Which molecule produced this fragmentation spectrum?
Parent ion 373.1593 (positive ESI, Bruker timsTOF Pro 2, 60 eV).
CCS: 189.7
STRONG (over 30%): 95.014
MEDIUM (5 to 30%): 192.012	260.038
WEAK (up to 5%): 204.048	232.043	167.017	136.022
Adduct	[M+H]+
Formula	C20H24N2O3S
Smiles	CC1(C)CN(C(=O)c2c(NC(=O)c3ccco3)sc3c2CCC3)C1(C)C
Name	N-[3-(2,2,3,3-tetramethylazetidine-1-carbonyl)-4H,5H,6H-cyclopenta[b]thiophen-2-yl]furan-2-carboxamide
